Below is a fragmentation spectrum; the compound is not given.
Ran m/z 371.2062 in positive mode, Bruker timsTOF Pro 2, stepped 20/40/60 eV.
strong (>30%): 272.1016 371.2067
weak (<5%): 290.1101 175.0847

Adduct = [M+Na]+
Formula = C18H28N4O3
Smiles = Cn1nc(C(=O)N2CCCC2(C)C)c(O)c1C(=O)N1CCCC1(C)C
Name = 3,5-bis(2,2-dimethylpyrrolidine-1-carbonyl)-1-methyl-1H-pyrazol-4-ol
